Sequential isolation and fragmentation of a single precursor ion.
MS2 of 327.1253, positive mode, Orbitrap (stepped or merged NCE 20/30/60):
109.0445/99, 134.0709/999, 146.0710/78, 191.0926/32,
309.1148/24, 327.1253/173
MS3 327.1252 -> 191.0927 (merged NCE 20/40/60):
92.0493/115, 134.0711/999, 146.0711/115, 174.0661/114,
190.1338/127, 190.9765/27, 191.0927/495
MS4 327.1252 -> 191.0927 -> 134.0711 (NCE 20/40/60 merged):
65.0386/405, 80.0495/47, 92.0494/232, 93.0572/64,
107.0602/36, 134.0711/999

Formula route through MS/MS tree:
C17H16FN4O2+ -(C8H5FO)-> C9H11N4O+ -(C2H3NO)-> C7H8N3+
PRECURSOR_TYPE:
[M+H]+
State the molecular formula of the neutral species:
C17H15FN4O2
Structure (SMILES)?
c1(F)ccccc1CC(=O)NCC(=O)Nc1nc2ccccc2[nH]1
Molecule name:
N-{[(1H-1,3-BENZODIAZOL-2-YL)CARBAMOYL]METHYL}-2-(2-FLUOROPHENYL)ACETAMIDE
